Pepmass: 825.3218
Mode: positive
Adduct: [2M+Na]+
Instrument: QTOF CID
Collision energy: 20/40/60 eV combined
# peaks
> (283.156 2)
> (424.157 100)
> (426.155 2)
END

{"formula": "C22H27NO4S"}
